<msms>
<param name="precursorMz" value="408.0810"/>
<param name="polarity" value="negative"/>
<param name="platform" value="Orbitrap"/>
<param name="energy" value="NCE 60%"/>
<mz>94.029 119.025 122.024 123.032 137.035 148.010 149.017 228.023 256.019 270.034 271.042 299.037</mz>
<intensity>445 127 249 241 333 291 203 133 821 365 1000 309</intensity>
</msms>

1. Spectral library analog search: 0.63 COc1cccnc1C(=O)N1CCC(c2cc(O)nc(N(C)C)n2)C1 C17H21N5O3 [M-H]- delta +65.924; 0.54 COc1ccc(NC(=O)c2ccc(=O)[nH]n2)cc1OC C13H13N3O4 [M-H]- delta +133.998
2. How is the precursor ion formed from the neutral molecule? [M-H]-
3. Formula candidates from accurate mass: C16H19N5O4S2 (+1.1 ppm), C32H11N (-2.1 ppm), C21H16FN3O3S (-3.3 ppm), C18H26Cl2FNS2 (+3.7 ppm); 102 CHNOPSFCl formulas within 5 ppm
4. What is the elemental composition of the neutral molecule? C21H16FN3O3S
5. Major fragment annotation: 299.037 C14H9N3O3S-; 270.034 C13H8N3O2S-; 256.019 C12H6N3O2S-; 137.035 C6H5N2O2-; 94.029 C5H4NO-
6. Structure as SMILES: c1(OCc2ccc(F)cc2)cn(C)c(C(=O)Nc2nc3ccccc3s2)cc1=O
